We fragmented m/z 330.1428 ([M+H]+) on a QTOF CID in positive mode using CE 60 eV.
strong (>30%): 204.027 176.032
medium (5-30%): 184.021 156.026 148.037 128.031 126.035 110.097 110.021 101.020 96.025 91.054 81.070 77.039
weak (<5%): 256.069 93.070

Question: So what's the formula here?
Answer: C15H18F3N3O2
Question: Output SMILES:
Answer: NC12CCCC1CN(C(=O)c1cccn(CC(F)(F)F)c1=O)C2
Question: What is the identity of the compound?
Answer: 3-{3a-amino-octahydrocyclopenta[c]pyrrole-2-carbonyl}-1-(2,2,2-trifluoroethyl)-1,2-dihydropyridin-2-one
